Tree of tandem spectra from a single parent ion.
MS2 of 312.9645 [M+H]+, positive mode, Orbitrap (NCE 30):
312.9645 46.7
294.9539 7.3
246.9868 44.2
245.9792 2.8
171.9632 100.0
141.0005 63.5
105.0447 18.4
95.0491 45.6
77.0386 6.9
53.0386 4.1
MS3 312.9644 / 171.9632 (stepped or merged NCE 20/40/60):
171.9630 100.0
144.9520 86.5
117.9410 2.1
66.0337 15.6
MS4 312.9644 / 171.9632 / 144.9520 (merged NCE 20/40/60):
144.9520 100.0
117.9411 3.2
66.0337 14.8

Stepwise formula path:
C11H10BrN2O2S+, minus C6H5O2S gives C5H5BrN2+, minus CHN gives C4H4BrN+
Q: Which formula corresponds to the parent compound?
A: C11H9BrN2O2S
Q: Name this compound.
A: N-(5-bromopyridin-2-yl)benzenesulfonamide
Q: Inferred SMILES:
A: O=S(=O)(Nc1ccc(Br)cn1)c1ccccc1
